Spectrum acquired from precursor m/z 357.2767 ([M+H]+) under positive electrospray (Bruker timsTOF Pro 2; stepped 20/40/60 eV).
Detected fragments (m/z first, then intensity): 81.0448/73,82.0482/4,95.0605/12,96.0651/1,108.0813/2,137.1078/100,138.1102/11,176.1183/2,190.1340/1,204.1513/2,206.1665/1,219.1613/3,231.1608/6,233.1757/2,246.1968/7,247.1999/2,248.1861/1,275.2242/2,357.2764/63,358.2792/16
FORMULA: C20H32N6
SMILES: CC(C)Cn1cc(CN(Cc2nccn2C)C2CC23CCNCC3)cn1
